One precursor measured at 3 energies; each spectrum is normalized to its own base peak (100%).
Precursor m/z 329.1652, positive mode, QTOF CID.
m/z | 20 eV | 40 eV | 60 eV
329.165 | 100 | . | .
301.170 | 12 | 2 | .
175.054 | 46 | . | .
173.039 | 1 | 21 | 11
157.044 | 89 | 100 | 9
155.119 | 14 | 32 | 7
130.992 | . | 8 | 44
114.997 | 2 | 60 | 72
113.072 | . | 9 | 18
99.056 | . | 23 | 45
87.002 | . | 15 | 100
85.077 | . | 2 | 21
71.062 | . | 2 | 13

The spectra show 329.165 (C14H25N4O3S+) as the strongest signal at low energy, with 87.002 (C2H3N2S+) taking its place at high energy.
State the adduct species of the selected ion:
[M+H]+
Which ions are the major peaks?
301.170 C13H25N4O2S+; 157.044 C6H9N2OS+; 155.119 C8H15N2O+; 130.992 C3H3N2O2S+; 114.997 C3H3N2OS+; 113.072 C5H9N2O+; 99.056 C4H7N2O+; 87.002 C2H3N2S+
State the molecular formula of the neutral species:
C14H24N4O3S
Best-matching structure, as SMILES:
CC(C)CN1CCN(S(=O)(=O)c2cn(C(C)C)cn2)CC1=O
